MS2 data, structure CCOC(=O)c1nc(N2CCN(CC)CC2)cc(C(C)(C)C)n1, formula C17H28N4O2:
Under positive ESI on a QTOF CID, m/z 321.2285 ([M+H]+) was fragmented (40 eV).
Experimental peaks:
#	m/e	relative abundance	label
1	84.082	16	C5H10N+
2	111.092	20	C6H11N2+
3	135.094	11	C8H11N2+
4	137.108	13	C8H13N2+
5	149.108	18	C9H13N2+
6	150.112	11
7	163.113	15
8	164.119	10	C9H14N3+
9	176.118	19	C10H14N3+
10	178.134	73	C10H16N3+
11	191.132	22	C10H15N4+
12	203.130	9	C11H15N4+
13	204.149	17	C12H18N3+
14	205.171	12
15	206.176	10
16	217.146	15	C12H17N4+
17	232.169	49
18	247.192	100	C14H23N4+
19	249.208	85	C14H25N4+
20	321.230	11	C17H29N4O2+
CCS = 187.0
